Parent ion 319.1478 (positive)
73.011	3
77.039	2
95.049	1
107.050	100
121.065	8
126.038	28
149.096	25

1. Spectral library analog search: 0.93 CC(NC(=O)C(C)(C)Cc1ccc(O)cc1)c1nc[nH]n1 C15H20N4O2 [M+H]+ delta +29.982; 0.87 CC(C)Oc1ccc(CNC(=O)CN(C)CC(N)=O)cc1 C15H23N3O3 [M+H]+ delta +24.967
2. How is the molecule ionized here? [M+H]+
3. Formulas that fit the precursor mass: C17H22N2O2S (+1.0 ppm), C10H25ClFN4O2P (+5.5 ppm), C18H23O3P (+6.4 ppm); 45 CHNOPSFCl formulas within 10 ppm
4. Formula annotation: C17H22N2O2S
5. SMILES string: Cc1cnc(C(C)NC(=O)C(C)(C)Cc2ccc(O)cc2)s1
6. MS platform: Bruker timsTOF Pro 2
7. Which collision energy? 40 eV
8. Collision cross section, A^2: 171.3
